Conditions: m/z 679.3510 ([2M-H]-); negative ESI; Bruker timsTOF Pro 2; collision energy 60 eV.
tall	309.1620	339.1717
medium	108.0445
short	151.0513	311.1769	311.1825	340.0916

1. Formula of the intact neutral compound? C20H24N2O3
2. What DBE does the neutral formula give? 10
3. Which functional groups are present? amide, alcohol, benzene ring, pyridine, piperidine
4. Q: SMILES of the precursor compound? Cc1cc(O)nc(C(=O)N2CCC(CO)(Cc3ccccc3)CC2)c1
